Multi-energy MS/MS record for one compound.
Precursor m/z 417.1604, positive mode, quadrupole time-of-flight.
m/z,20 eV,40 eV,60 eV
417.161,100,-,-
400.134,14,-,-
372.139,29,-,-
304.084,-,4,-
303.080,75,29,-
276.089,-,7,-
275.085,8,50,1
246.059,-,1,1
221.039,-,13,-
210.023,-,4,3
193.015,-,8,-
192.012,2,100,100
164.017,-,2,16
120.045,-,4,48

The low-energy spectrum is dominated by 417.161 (C20H25N4O4S+), the high-energy spectrum by 192.012 (C9H6NO2S+).
Question: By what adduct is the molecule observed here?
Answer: [M+H]+
Question: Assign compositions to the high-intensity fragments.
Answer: 400.134 C20H22N3O4S+; 372.139 C19H22N3O3S+; 303.080 C15H15N2O3S+; 275.085 C14H15N2O2S+; 192.012 C9H6NO2S+; 164.017 C8H6NOS+; 120.045 C7H6NO+
Question: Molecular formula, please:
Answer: C20H24N4O4S
Question: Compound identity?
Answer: 1-{1-[2-(5-methylfuran-2-yl)-1,3-thiazole-4-carbonyl]piperidine-4-carbonyl}pyrrolidine-2-carboxamide
Question: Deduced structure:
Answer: Cc1ccc(-c2nc(C(=O)N3CCC(C(=O)N4CCCC4C(N)=O)CC3)cs2)o1
